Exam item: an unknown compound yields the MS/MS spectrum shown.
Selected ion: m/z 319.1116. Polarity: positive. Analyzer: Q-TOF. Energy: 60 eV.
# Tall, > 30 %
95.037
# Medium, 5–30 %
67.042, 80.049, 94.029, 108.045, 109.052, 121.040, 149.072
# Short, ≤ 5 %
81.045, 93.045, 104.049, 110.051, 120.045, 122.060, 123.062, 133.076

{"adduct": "[M+H]+", "formula": "C16H18N2O3S", "smiles": "Cc1ccc(S(=O)(=O)N2CC(C)Oc3ncccc32)c(C)c1"}
